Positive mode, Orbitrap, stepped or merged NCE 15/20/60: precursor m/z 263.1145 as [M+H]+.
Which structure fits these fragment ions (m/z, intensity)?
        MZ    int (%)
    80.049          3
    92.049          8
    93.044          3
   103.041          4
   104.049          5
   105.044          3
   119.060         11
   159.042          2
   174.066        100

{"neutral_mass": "262.1066", "precursor_ion": "C12H15N4O3+", "formula": "C12H14N4O3", "smiles": "CC(NC(=O)c1cnn(C)c1-n1cccc1)C(=O)O"}
